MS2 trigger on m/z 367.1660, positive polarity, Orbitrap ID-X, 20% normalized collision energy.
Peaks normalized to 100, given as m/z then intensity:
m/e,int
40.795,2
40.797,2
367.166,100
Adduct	[M+H]+
Candidate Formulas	C15H28Cl2N4O2 (-0.6 ppm), C13H24ClFN6O3 (+1.3 ppm), C22H18N6 (-1.6 ppm), C16H23ClN6O2 (+4.4 ppm), C19H19FN6O (-4.7 ppm); 40 CHNOPSFCl formulas within 5 ppm
Formula	C22H18N6
